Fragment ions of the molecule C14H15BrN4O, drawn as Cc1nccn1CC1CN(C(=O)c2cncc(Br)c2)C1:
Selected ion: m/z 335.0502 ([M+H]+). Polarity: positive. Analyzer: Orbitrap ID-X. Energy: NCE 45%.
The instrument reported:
{"mz_values": [82.0650, 83.0602, 94.0650, 95.0602, 123.0915, 135.0916, 155.9443, 173.9549, 183.9392, 335.0502], "intensity_values": [54, 189, 48, 73, 572, 37, 132, 152, 999, 181], "annotation": ["C5H8N+", "C4H7N2+", "C6H8N+", "C5H7N2+", "C7H11N2+", "C8H11N2+", "C5H3BrN+", "", "C6H3BrNO+", "C14H16BrN4O+"]}
